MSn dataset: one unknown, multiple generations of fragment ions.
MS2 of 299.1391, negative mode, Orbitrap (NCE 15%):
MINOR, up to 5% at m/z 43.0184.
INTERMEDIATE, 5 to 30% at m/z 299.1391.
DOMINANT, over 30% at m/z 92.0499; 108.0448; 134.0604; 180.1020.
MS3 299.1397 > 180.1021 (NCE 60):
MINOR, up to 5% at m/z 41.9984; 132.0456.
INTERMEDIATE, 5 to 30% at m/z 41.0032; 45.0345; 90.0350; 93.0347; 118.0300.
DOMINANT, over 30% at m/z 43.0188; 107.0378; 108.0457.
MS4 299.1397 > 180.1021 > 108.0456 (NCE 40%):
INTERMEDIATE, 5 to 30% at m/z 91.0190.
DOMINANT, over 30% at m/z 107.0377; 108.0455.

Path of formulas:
C17H19N2O3- -(C7H5NO)-> C10H14NO2- -(C4H8O)-> C6H6NO-
By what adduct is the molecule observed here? [M-H]-. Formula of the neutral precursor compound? C17H20N2O3. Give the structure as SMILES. CCOCCOc1ccccc1NC(=O)Nc1ccccc1.
